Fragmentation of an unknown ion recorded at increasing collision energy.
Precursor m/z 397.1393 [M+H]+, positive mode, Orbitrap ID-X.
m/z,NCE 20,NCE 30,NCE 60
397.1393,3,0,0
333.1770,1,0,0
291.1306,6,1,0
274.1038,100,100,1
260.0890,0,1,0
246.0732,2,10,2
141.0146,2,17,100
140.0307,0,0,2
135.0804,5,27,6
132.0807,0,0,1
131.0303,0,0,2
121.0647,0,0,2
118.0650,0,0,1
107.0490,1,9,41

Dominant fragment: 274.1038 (C16H14F2NO+) at low energy, 141.0146 (C7H3F2O+) at high energy.
fragments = 274.1038 C16H14F2NO+; 246.0732 C14H10F2NO+; 141.0146 C7H3F2O+
formula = C19H22F2N2O3S
smiles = CC(CNS(=O)(=O)C(C)C)c1ccc(NC(=O)c2cc(F)cc(F)c2)cc1
